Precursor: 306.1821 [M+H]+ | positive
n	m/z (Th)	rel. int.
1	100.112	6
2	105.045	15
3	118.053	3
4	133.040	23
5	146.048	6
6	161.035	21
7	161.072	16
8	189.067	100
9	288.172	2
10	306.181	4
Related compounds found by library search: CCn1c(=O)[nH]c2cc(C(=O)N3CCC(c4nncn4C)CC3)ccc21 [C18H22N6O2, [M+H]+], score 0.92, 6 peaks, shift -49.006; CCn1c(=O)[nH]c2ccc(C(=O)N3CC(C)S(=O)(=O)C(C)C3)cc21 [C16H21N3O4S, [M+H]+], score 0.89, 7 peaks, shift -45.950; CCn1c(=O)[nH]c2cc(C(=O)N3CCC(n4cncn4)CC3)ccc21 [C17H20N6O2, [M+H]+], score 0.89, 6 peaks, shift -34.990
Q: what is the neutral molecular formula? C16H23N3O3
Assign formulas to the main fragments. 189.067 C10H9N2O2+, 161.072 C9H9N2O+, 161.035 C8H5N2O2+, 133.040 C7H5N2O+, 105.045 C6H5N2+
How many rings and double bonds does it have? 7
What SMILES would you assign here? CCC(O)CN(CC)C(=O)c1ccc2c(c1)[nH]c(=O)n2CC
Instrument: Bruker timsTOF Pro 2
Collision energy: 20/40/60 eV combined
Collision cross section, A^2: 177.1
